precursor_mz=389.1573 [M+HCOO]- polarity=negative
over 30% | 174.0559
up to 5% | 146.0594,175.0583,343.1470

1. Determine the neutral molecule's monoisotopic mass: 344.1597
2. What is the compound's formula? C16H20N6O3
3. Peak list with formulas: 174.0559 C10H8NO2-; 146.0594 C9H8NO-
4. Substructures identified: amide, alcohol, urea, benzene ring
5. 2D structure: CN(C)C(=O)Cn1cnc(NC(=O)NC2c3ccccc3CC2O)n1
6. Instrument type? Bruker timsTOF Pro 2
7. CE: 20 eV
8. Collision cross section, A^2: 191.6
